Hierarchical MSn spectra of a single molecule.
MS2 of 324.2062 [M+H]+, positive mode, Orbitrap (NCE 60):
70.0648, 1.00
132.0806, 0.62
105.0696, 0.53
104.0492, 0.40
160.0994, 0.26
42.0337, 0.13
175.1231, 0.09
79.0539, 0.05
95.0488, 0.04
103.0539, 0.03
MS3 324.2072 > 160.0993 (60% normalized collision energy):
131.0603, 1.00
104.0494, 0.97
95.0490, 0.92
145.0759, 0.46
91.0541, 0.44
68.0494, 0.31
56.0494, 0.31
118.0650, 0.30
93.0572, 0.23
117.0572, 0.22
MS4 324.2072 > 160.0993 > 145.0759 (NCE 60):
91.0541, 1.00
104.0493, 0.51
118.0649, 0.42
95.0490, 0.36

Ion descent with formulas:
C20H26N3O+ -(C10H14NO)-> C10H12N2+ -(CH3)-> C9H9N2+
- Write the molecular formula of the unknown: C20H25N3O
- Identify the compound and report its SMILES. Cc1ccc(CNC(=O)CN2CCN(c3ccccc3)CC2)cc1
